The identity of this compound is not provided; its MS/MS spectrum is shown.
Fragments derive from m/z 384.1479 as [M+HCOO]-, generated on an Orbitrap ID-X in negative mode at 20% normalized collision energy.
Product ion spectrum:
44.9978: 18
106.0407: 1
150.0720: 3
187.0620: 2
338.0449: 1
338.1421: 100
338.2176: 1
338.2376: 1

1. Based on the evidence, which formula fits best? C18H18FN5O
2. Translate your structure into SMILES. Cn1cc(-c2nn(C)cc2C(=O)Nc2ccc(F)c(C3CC3)c2)cn1
